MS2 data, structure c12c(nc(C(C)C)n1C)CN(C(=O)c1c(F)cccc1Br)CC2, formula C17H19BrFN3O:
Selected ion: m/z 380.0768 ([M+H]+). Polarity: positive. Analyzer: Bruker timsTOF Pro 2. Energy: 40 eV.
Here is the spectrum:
136.100,2; 151.124,32; 163.124,12; 200.935,100; 229.962,5; 269.992,3; 351.051,2; 364.045,2; 365.052,3; 380.077,41
CCS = 180.4
